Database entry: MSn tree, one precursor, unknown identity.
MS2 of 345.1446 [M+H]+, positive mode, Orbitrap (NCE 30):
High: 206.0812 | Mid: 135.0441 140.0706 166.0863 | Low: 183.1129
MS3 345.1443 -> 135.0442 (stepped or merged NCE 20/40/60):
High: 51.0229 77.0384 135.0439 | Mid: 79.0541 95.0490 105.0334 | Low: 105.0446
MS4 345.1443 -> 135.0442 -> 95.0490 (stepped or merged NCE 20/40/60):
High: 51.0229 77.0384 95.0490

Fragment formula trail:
C18H21N2O5+ -(C10H14N2O3)-> C8H7O2+ -(C2O)-> C6H7O+
{"formula": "C18H20N2O5", "smiles": "Cc1cc(OC)cc(=O)n1CCNC(=O)Cc1ccc2c(c1)OCO2"}
